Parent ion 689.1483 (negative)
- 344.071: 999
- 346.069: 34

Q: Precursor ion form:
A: [2M-H]-
Q: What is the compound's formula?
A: C16H15N3O4S
Q: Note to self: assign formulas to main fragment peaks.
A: 344.071 C16H14N3O4S-
Q: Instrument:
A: Bruker timsTOF Pro 2
Q: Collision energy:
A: 20 eV
Q: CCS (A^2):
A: 260.0
